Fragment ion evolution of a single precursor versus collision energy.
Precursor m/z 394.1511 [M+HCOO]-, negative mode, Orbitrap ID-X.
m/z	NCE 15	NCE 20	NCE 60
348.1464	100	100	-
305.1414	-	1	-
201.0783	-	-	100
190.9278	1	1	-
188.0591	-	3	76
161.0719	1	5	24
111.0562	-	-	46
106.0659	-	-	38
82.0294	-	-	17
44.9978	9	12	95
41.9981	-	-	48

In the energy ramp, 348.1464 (C19H18N5O2-) starts as the base peak and 201.0783 (C10H9N4O-) ends as it.
Question: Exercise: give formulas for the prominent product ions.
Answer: 348.1464 C19H18N5O2-; 201.0783 C10H9N4O-; 106.0659 C7H8N-; 41.9981 CNO-
Question: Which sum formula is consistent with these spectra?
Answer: C19H19N5O2
Question: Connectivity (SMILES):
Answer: Cc1ccccc1NC(=O)Cn1nc(-c2cccnc2)n(C2CC2)c1=O
